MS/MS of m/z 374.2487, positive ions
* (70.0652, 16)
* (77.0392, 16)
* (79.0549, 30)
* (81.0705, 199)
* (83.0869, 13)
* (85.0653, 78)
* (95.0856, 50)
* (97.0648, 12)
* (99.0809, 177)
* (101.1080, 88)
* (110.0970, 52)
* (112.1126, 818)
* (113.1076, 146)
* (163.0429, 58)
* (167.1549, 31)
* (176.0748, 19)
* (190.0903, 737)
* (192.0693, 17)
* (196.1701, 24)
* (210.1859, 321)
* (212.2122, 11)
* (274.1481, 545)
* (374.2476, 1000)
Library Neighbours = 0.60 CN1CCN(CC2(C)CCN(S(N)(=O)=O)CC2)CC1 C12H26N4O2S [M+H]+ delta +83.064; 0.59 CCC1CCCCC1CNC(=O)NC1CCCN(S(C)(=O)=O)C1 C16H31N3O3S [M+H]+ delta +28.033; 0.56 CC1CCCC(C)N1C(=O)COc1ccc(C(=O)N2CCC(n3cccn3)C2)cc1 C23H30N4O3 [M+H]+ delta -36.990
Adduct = [M+H]+
Neutral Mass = 373.2399
Candidate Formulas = C13H30F3N7O2 (+0.3 ppm), C14H34F2N5O2P (-1.1 ppm), C18H35N3O3S (+4.0 ppm), C23H35NOS (-6.7 ppm); 24 CHNOPSFCl formulas within 10 ppm
Formula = C18H35N3O3S
Smiles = CN1CCN(CC2(C)CCN(S(=O)(=O)CC3CCCCO3)CC2)CC1
Instrument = Bruker timsTOF Pro 2
Collision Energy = 40 eV
